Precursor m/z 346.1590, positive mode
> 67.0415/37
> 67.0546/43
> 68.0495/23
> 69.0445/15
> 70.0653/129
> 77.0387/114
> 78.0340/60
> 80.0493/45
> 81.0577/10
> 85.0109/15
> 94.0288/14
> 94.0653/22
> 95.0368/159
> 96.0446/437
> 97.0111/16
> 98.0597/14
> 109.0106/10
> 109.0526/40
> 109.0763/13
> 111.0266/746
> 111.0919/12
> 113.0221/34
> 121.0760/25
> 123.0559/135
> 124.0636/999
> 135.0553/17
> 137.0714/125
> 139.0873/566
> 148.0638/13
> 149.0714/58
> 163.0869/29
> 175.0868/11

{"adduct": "[M+H]+", "formula": "C18H23N3O2S", "diagnostic_ions": "70.0653 = pyrrolinium (proline/pyrrolidine immonium)", "rdbe": "9", "smiles": "CC(C(=O)N1CCC(Oc2cccnc2N(C)C)C1)c1cccs1", "instrument": "Bruker timsTOF Pro 2", "collision_energy": "60 eV", "ccs": "173.3"}
